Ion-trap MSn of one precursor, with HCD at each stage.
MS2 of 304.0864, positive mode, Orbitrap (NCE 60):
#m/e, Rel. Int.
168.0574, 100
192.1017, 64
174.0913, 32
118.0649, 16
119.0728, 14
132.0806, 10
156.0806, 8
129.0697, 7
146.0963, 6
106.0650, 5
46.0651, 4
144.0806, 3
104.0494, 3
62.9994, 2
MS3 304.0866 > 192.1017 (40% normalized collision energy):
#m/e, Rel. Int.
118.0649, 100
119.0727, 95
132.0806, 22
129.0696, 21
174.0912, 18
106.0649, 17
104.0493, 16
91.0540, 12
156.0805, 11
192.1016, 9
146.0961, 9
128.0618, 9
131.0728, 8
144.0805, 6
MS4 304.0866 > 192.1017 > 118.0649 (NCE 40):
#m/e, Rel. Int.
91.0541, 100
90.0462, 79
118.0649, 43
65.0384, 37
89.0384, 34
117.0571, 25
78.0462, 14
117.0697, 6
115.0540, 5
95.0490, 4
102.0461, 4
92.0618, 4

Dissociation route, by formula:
C14H20Cl2NO2+ -(C3H6Cl2)-> C11H14NO2+ -(C3H6O2)-> C8H8N+
ADDUCT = [M+H]+
FORMULA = C14H19Cl2NO2
CLASS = Organic nitrogen compounds > Organonitrogen compounds > Nitrogen mustard compounds
SMILES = O=C(O)CCCc1ccc(N(CCCl)CCCl)cc1
NAME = chlorambucil
